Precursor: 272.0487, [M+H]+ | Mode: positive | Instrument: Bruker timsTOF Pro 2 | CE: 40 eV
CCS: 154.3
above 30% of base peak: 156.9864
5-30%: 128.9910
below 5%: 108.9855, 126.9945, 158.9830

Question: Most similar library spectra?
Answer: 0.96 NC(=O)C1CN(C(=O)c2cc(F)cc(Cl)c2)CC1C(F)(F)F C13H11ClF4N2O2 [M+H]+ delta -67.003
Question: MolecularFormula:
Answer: C12H11ClFNO3
Question: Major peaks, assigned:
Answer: 156.9864 C7H3ClFO+, 128.9910 C6H3ClF+
Question: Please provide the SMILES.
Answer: c1(Cl)ccc(F)c(C(=O)N2CCCC2C(=O)O)c1
